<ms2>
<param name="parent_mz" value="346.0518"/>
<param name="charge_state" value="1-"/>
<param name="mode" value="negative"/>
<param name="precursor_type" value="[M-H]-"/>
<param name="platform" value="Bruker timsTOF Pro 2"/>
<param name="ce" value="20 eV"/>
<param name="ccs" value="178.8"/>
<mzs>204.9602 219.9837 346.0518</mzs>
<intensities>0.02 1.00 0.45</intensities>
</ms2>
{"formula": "C14H18ClNO5S", "smiles": "COc1ccc(S(=O)(=O)NCC2(C(=O)O)CCCC2)cc1Cl"}
